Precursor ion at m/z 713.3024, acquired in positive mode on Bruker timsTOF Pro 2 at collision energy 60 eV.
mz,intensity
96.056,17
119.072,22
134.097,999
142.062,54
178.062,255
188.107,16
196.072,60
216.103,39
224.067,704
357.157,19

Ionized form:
[2M+H]+
Identify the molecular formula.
C18H20N4O4
Enter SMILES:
CCc1ccc(N2CC(C(=O)Nc3ccn(CC(=O)O)n3)CC2=O)cc1
